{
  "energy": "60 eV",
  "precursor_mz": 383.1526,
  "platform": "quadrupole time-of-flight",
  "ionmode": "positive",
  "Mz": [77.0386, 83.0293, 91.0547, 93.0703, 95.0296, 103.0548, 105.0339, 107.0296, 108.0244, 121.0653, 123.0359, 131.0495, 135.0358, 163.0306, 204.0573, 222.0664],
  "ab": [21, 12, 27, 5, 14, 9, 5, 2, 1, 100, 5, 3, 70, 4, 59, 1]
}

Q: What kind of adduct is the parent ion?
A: [M+H]+
Q: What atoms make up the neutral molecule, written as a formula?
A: C20H19FN4O3
Q: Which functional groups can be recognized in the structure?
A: ester, amide, methoxy, benzene ring, aryl fluoride
Q: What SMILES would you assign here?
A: COC(=O)CC(NC(=O)c1nc(C)n(-c2ccc(F)cc2)n1)c1ccccc1
